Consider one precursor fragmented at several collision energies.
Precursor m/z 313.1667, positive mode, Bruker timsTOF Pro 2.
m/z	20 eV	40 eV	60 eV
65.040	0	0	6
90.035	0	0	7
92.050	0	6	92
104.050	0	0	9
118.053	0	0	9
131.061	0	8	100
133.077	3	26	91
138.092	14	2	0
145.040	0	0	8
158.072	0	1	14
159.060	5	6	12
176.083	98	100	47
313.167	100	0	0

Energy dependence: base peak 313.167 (C17H21N4O2+) at low CE -> 131.061 (C8H7N2+) at high CE.
1. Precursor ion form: [M+H]+
2. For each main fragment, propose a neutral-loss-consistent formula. 176.083 C9H10N3O+, 158.072 C9H8N3+, 138.092 C8H12NO+, 133.077 C8H9N2+, 131.061 C8H7N2+, 92.050 C6H6N+
3. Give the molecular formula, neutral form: C17H20N4O2
4. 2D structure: n1cn(C)c2ccc(C(=O)NC(C)(C)c3c(C)noc3C)cc12
5. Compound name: N-[2-(3,5-dimethyl-1,2-oxazol-4-yl)propan-2-yl]-1-methyl-1H-1,3-benzodiazole-5-carboxamide
